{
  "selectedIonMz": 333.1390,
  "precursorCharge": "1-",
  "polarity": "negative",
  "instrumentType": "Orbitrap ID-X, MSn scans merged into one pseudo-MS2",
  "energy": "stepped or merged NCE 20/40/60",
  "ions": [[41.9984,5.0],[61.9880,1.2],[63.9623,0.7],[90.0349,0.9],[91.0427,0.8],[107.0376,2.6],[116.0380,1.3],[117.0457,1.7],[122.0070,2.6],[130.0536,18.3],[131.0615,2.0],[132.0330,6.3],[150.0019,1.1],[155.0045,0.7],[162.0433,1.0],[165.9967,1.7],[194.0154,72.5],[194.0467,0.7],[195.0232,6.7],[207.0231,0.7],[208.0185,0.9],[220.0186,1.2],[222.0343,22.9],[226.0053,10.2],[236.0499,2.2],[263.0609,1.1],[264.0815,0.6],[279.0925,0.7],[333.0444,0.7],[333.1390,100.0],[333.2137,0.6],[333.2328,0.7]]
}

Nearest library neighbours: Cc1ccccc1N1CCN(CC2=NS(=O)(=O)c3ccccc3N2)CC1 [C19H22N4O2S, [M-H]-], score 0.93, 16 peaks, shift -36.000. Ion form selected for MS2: [M-H]-. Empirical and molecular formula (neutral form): C16H22N4O2S. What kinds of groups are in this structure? tertiary amine, aniline nitrogen, sulfonamide, benzene ring, piperazine. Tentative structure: C(C1=NS(=O)(=O)c2ccccc2N1)N1CCN(CC2CC2)CC1.
